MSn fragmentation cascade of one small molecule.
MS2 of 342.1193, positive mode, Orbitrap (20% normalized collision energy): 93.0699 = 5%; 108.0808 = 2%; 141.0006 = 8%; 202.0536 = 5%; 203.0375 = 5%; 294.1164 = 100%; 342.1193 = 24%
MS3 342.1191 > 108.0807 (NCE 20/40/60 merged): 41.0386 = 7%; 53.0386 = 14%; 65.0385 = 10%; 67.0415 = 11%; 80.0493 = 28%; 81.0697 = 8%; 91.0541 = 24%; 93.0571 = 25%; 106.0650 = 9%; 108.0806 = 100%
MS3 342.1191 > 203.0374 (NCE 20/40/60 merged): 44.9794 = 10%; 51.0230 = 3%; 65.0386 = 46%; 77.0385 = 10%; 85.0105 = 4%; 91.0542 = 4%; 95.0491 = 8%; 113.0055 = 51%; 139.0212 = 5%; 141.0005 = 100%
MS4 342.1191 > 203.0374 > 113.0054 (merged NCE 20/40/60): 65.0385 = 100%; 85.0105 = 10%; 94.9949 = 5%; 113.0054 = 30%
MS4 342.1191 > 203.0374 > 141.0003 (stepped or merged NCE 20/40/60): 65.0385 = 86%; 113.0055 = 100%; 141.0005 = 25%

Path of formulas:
C16H24NO3S2+ -(C9H14O3S2)-> C7H10N+
Precursor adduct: [M+H]+. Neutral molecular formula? C16H23NO3S2. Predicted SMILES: C(C)Oc1ccccc1S(=O)(=O)N1C2CCC1CC(SC)C2.
